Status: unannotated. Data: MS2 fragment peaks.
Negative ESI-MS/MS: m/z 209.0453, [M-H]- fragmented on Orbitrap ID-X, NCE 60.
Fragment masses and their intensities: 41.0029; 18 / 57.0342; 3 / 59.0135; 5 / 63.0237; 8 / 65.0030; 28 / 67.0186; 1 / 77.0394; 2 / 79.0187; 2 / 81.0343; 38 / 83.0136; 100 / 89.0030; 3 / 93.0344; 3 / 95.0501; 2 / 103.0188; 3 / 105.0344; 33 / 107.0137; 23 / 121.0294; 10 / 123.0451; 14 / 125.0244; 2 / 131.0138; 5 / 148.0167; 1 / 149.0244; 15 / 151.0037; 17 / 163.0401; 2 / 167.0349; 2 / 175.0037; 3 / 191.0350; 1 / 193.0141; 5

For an [M-H]- ion, the uncharged species has mass 209.0453 + 1.0073 = 210.0526 Da.
Within 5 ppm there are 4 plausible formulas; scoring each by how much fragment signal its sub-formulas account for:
C8H12F2O2S -0.1 ppm, 78%
C10H10O5 -1.2 ppm, 99%
C6H6F4N4 -1.3 ppm, 4%
C5H11ClN4O3 +2.9 ppm, 53%
Most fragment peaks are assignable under C10H10O5, so it is kept (-1.2 ppm, RDBE 6).
Explained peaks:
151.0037 C7H3O4-, loss of C3H6O
149.0244 C8H5O3-, loss of C2H4O2
123.0451 C7H7O2-, loss of C3H2O3
107.0137 C6H3O2-, loss of C4H6O3
105.0344 C7H5O-, loss of C3H4O4
81.0343 C5H5O-, loss of C5H4O4
41.0029 C2HO-, loss of C8H8O4
NP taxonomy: Polyketides / Phloroglucinols
Confirmed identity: 2,4-Diacetylphloroglucinol, C10H10O5, CC(=O)c1c(O)cc(O)c(C(C)=O)c1O
